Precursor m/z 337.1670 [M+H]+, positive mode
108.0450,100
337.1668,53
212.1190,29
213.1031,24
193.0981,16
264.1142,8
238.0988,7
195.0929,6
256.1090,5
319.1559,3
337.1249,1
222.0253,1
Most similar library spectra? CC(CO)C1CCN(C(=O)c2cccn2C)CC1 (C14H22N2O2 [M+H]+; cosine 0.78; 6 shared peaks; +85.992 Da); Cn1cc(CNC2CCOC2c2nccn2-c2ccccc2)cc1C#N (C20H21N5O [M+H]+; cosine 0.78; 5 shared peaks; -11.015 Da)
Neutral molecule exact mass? 336.1586
Neutral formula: C19H20N4O2
Report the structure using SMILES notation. Cn1cccc1C(=O)NC1CCOC1c1ccnn1-c1ccccc1
What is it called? rac-1-methyl-N-[(2R,3R)-2-(1-phenyl-1H-pyrazol-5-yl)oxolan-3-yl]-1H-pyrrole-2-carboxamide
MS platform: Bruker timsTOF Pro 2
CE: 20 eV
Collision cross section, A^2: 177.4
